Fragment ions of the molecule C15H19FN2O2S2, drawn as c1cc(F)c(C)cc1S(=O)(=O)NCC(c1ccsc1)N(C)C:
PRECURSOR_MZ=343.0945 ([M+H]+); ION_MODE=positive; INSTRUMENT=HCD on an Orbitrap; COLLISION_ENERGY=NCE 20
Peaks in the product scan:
125.0291 (100, C6H7NS+), 298.0365 (93, C13H13FNO2S2+), 343.0939 (40, C15H20FN2O2S2+), 46.0651 (32, C2H8N+), 173.0068 (9, C7H6FO2S+), 124.0213 (8, C6H6NS+), 140.0162 (4, C6H6NOS+)
